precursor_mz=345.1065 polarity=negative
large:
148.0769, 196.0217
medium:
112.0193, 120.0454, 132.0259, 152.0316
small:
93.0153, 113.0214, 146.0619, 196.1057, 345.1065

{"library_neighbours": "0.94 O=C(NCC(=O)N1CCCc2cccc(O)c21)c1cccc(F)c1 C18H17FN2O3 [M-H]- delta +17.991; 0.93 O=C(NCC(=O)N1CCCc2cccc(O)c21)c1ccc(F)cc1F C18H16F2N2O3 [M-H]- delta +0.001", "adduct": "[M-H]-", "candidate_formulas": "C9H18F3N6O3P (+2.2 ppm), C18H16F2N2O3 (+2.5 ppm), C15H21Cl2FN4 (+3.0 ppm), C12H27ClN2O3S2 (-4.0 ppm), C9H20ClFN6O5 (-8.7 ppm); 88 CHNOPSFCl formulas within 10 ppm", "formula": "C18H16F2N2O3", "name": "3,5-difluoro-N-[2-(8-hydroxy-1,2,3,4-tetrahydroquinolin-1-yl)-2-oxoethyl]benzamide", "smiles": "O=C(NCC(=O)N1CCCc2cccc(O)c21)c1cc(F)cc(F)c1", "instrument": "Bruker timsTOF Pro 2", "collision_energy": "20/40/60 eV combined", "ccs": "178.1"}
